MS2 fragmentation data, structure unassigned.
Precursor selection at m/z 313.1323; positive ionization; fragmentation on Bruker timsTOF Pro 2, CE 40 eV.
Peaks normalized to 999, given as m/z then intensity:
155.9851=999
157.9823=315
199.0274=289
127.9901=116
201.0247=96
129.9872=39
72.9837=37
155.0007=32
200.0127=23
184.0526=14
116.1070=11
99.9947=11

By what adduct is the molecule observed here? [M+H]+
Elemental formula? C15H21ClN2O3
Putative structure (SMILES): CC(C)Oc1ncc(C(=O)N2CCOCC2(C)C)cc1Cl
